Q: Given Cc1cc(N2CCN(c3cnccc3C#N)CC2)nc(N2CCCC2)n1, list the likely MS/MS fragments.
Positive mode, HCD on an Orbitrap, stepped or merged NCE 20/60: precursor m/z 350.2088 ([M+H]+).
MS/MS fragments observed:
strong (>30%): 350.208
medium (5-30%): 205.145 203.129 146.071
weak (<5%): 163.098 162.102 136.087 348.193 175.098 308.162 121.076
